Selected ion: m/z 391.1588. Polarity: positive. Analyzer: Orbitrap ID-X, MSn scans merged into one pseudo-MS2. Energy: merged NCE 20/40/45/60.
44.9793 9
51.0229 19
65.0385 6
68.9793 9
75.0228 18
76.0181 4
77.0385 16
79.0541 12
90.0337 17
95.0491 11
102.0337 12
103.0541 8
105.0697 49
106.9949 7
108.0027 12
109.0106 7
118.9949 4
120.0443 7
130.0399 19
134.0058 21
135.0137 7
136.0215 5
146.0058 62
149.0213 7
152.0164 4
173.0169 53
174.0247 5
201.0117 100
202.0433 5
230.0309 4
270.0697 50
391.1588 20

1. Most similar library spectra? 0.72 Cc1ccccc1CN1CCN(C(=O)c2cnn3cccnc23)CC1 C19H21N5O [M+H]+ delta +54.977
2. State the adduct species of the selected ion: [M+H]+
3. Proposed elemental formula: C22H22N4OS
4. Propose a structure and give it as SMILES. CCCc1[nH]n(-c2nc3ccccc3s2)c(=O)c1C=NCCc1ccccc1
5. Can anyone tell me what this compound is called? 2-(1,3-benzothiazol-2-yl)-4-{[(2-phenylethyl)imino]methyl}-5-propyl-1,2-dihydro-3H-pyrazol-3-one
